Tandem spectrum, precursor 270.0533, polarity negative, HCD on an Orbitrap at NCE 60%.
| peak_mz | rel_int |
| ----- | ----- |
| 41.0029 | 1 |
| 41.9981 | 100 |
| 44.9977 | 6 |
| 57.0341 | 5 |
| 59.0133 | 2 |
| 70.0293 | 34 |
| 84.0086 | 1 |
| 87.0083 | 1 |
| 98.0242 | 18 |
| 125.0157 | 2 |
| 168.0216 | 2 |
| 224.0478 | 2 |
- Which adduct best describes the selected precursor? [M-H]-
- List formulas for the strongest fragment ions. 98.0242 C4H4NO2-, 70.0293 C3H4NO-, 57.0341 C3H5O-, 44.9977 CHO2-, 41.9981 CNO-
- Interpret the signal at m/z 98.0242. C4H4NO2-
- What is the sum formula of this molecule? C12H14ClNO4
- Inferred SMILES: Clc1cc(C(=O)NCC(C)(O)C(=O)O)ccc1C
- Name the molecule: 3-[(3-chloro-4-methylphenyl)formamido]-2-hydroxy-2-methylpropanoic acid
